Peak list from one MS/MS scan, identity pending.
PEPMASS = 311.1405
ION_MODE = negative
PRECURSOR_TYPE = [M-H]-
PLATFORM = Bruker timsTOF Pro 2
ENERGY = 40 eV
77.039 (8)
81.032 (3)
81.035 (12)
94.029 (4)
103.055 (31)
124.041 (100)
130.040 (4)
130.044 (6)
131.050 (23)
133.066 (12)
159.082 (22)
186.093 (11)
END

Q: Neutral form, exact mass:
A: 312.1474
Q: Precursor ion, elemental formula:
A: C18H19N2O3-
Q: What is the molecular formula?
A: C18H20N2O3
Q: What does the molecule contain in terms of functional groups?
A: amide, benzene ring, furan
Q: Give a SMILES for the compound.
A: Cc1occc1C(=O)NC(Cc1ccccc1)C(=O)NC1CC1
